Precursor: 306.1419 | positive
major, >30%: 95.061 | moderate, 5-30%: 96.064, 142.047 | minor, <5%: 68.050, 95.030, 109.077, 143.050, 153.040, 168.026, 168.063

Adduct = [M+H]+
Candidate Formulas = C8H19ClF3N7 (+1.2 ppm), C16H17F2N3O (+2.1 ppm), C8H21F2N5O3S (+4.3 ppm), C9H20N7O3P (-6.2 ppm), C9H22F2N3O4P (+9.9 ppm); 26 CHNOPSFCl formulas within 10 ppm
Formula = C16H17F2N3O
Fragments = 168.026 C8H4F2NO+; 142.047 C7H6F2N+; 68.050 C4H6N+
Rdbe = 9
Smiles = Cn1cc(CCC(=O)N2CCCc3c(F)ccc(F)c32)cn1
Instrument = Bruker timsTOF Pro 2
Collision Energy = 60 eV
Ccs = 173.5
